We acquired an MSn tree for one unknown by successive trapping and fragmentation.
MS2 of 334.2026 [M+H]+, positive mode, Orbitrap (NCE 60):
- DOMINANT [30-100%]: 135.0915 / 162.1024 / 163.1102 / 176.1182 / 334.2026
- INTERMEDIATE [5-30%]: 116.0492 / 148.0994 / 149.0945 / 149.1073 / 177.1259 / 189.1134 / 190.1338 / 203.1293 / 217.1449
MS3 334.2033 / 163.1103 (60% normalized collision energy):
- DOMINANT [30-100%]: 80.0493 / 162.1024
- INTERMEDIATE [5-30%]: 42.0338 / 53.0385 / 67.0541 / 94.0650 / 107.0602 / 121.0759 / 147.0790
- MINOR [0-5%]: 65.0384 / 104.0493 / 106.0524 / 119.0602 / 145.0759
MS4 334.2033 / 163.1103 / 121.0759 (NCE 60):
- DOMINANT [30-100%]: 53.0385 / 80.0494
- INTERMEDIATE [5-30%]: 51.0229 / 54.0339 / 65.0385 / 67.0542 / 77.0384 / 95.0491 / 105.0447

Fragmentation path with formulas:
C20H24N5+, minus C11H11N2 gives C9H13N3+, minus C2H4N gives C7H9N2+
Formula	C20H23N5
Smiles	Cc1nc2c(c(N3CCN(Cc4ccc(C#N)cc4)CC3)n1)CCC2
